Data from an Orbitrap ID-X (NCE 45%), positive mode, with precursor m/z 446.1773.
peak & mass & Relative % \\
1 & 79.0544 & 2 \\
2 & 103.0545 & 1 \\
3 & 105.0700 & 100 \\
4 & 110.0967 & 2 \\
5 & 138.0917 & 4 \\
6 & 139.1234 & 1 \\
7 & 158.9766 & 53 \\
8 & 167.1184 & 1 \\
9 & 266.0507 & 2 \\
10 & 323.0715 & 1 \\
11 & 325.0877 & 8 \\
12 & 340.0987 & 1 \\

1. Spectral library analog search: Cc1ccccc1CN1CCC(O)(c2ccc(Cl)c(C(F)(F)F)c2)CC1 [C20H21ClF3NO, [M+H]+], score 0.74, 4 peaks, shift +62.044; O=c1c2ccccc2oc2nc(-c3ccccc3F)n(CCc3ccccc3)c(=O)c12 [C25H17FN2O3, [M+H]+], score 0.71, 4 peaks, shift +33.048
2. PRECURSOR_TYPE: [M+H]+
3. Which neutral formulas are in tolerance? C19H28F5NO3S (-2.2 ppm), C21H32ClNO5S (+2.4 ppm), C24H29Cl2N3O (+2.8 ppm), C17H23ClF3N9 (-3.8 ppm), C15H24F5N7OS (+3.8 ppm); 91 CHNOPSFCl formulas within 5 ppm
4. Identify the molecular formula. C24H29Cl2N3O
5. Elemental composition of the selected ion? C24H30Cl2N3O+
6. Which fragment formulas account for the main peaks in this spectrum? 325.0877 C16H19Cl2N2O+; 158.9766 C7H5Cl2+; 138.0917 C8H12NO+; 105.0700 C8H9+
7. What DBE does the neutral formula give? 11
8. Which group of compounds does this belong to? Azaspirodecane derivatives
9. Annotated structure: Cc1ccc(CNC(=O)N2CCCC3(CCN(Cc4ccc(Cl)c(Cl)c4)C3)C2)cc1
